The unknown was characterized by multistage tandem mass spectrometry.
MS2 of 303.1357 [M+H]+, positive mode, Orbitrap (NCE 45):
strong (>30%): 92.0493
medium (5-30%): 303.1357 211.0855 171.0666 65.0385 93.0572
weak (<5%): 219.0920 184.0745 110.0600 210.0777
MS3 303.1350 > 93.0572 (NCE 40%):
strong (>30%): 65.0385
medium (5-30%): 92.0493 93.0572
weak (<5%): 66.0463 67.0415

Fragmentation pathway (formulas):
C17H15N6+ -(C11H8N5)-> C6H7N+
Which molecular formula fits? C17H14N6
Proposed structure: c1ccc(-c2cc(NCc3cccnc3)n3ncnc3n2)cc1
